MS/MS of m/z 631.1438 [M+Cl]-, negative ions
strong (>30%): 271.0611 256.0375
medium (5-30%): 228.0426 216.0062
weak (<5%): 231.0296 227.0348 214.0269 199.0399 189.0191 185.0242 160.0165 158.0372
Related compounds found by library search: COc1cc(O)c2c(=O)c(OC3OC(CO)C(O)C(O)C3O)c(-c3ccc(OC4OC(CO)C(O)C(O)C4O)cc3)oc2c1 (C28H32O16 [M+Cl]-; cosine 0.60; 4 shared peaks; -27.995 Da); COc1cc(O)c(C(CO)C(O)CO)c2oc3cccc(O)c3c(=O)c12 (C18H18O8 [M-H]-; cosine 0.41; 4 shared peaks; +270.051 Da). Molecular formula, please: C27H32O15. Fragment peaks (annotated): 271.0611 C15H11O5-; 256.0375 C14H8O5-; 228.0426 C13H8O4-. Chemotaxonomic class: Naphthopyrans. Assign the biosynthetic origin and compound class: Polyketides > Xanthones > Methyl xanthones. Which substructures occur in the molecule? phenol; alcohol; methoxy; glycoside; benzene ring. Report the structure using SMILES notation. COc1cc(OC2OC(COC3OC(CO)C(O)C(O)C3O)C(O)C(O)C2O)c2c(c1)cc(O)c1c(=O)cc(C)oc12. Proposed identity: Isorubrofusarin-6-O-|A-gentiobioside. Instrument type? Orbitrap ID-X, MSn scans merged into one pseudo-MS2. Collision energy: NCE 20/30/40/60 merged.
